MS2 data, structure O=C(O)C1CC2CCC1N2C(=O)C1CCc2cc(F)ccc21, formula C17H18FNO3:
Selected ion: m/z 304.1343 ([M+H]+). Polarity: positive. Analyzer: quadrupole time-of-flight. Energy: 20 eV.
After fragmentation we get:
304.135	999	C17H19FNO3+
142.087	722	C7H12NO2+
135.061	535	C9H8F+
124.076	147	C7H10NO+
286.125	108	C17H17FNO2+
